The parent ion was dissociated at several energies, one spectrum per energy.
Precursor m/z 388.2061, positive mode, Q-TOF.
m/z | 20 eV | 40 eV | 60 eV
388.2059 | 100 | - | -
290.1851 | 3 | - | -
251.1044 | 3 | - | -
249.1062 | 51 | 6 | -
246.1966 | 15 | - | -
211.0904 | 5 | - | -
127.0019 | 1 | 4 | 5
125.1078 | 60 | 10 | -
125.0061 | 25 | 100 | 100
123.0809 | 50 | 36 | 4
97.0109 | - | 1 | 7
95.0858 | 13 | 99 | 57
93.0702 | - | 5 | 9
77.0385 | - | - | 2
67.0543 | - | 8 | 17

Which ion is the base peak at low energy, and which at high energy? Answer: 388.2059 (C21H30N3O2S+) and 125.0061 (C6H5OS+), respectively.
1. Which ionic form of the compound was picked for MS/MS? [M+H]+
2. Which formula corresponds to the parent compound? C21H29N3O2S
3. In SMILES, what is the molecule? Cc1ccc(C(=O)N2CCN(C3CN(C(=O)C45CCCCC4C5)C3)CC2)s1
